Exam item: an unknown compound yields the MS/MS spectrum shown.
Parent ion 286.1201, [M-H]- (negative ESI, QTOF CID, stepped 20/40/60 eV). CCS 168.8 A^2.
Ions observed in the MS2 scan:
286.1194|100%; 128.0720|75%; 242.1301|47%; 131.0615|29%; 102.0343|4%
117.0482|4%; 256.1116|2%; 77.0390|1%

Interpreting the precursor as [M-H]- gives M = 286.1201 + 1.0073, i.e. 287.1274 Da.
Against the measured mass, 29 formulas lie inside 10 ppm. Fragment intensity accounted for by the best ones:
C15H17N3O3 +1.3 ppm, 98%
C12H18FN3O4 -2.6 ppm, 100%
C9H18N7O2P +4.9 ppm, 100%
Parsimony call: C15H17N3O3 (+1.3 ppm, RDBE 9) beats C12H18FN3O4, which covers the fragments equally but needs more heteroatom kinds.
What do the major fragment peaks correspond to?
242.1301 C14H16N3O-, loss of carbon dioxide (CO2)
131.0615 C8H7N2-, loss of C7H9NO3
128.0720 C6H10NO2-, loss of C9H6N2O
102.0343 C7H4N-, loss of C8H12N2O3
Parts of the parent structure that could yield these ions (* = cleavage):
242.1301 *C1(C)CCN(C(=O)Cn2ncc3ccccc32)C1
131.0615 *Cn1ncc2ccccc21
128.0720 *N1CCC(C)(C(=O)O)C1
Verdict: CC1(C(=O)O)CCN(C(=O)Cn2ncc3ccccc32)C1 (formula C15H17N3O3).
